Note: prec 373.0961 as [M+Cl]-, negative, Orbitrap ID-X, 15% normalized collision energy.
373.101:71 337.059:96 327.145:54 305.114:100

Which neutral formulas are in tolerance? C19H18N2O4 (+0.1 ppm), C11H19F5N2O4 (+0.6 ppm), C20H19FN2S (+4.1 ppm); 36 CHNOPSFCl formulas within 5 ppm. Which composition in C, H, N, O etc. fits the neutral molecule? C19H18N2O4.
